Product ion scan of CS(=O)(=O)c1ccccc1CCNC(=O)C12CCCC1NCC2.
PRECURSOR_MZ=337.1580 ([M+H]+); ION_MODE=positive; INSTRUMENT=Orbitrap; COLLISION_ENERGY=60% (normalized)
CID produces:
67.0540,3
69.0696,3
81.0696,6
82.0649,10
93.0697,3
104.0618,6
110.0962,100
183.0476,14
